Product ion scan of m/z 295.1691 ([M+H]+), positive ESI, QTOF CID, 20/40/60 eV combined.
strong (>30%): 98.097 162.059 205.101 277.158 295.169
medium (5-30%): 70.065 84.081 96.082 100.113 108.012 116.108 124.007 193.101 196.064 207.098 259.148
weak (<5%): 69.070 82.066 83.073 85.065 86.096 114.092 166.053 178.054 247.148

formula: C12H26N2O4S
smiles: CN(CC(C)(CO)CO)S(=O)(=O)N1CCCCCC1
name: 2-{[(azepane-1-sulfonyl)(methyl)amino]methyl}-2-methylpropane-1,3-diol
